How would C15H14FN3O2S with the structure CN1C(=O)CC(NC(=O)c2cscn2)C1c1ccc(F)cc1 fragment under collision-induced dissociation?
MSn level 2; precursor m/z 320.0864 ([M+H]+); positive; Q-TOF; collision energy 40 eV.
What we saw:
high, over 30%: m/z 111.986 [C4H2NOS+] 135.061 [C9H8F+] 192.083 [C11H11FNO+]
mid, 5 to 30%: m/z 133.045 [C9H6F+] 164.087 [C10H11FN+]
low, up to 5%: m/z 109.045 [C7H6F+] 115.054 [C9H7+] 123.060 [C8H8F+] 149.063 149.067 162.070 177.059 [C10H8FNO+]
CCS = 173.8
